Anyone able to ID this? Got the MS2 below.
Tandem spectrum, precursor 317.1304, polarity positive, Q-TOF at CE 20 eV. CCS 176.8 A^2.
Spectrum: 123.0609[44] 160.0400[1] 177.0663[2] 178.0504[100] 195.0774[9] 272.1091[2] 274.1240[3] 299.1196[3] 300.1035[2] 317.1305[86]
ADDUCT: [M+H]+
FORMULA: C17H17FN2O3
SMILES: N1CCCc2occ(C(=O)NCc3ccc(C)c(F)c3)c2C1=O
